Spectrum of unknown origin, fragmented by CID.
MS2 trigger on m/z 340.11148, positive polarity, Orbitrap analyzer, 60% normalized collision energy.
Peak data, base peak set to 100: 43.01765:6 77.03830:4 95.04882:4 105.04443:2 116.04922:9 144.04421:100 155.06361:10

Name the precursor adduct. [M+H]+
Empirical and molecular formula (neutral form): C18H17N3O2S
Output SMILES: o1nc(-c2ccccc2)c(C(=O)Nc2nc3c(s2)CCCC3)c1C
